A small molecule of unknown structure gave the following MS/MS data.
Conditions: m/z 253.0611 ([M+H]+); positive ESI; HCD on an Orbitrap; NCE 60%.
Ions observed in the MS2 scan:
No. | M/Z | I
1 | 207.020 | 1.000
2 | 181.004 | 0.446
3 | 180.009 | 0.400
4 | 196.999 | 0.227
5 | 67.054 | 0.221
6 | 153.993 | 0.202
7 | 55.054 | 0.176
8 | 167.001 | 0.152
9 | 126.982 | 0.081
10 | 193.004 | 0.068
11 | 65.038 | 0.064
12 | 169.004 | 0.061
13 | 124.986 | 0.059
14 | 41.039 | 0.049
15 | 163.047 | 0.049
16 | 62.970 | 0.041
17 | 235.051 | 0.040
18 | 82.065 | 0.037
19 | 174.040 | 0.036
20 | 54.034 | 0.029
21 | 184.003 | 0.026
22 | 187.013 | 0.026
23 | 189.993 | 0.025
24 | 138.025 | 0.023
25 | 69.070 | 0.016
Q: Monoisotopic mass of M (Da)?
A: 252.0544
Q: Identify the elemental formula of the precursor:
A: C9H12F3N2OS+
Q: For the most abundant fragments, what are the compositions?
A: 207.020 C7H6F3N2S+; 181.004 C5H4F3N2S+; 180.009 C6H5F3NS+
Q: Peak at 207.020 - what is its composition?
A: C7H6F3N2S+
Q: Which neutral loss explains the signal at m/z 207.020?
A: C2H6O
Q: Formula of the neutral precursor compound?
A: C9H11F3N2OS
Q: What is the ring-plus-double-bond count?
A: 4
Q: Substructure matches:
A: alcohol, aniline nitrogen, piperidine, thiazole, trifluoromethyl
Q: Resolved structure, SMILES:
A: OC1CCCN(c2ncc(C(F)(F)F)s2)C1
